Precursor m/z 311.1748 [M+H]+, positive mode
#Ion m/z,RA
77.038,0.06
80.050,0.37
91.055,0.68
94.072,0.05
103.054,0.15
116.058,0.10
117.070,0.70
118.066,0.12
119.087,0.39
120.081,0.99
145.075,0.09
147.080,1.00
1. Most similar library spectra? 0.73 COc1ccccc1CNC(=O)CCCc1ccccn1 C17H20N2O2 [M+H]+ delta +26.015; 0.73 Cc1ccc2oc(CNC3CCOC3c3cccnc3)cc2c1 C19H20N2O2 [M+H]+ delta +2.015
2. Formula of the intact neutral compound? C19H22N2O2
3. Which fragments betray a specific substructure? 91.055 = benzyl/tropylium; 77.038 = phenyl
4. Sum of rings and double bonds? 10
5. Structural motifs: amide, benzene ring, pyrrolidine
6. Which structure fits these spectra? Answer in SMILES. O=C(COc1ccc2c(c1)CCC2)N1CCCC1c1ccc[nH]1
7. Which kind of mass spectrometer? Bruker timsTOF Pro 2
8. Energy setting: 40 eV
9. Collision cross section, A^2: 177.5
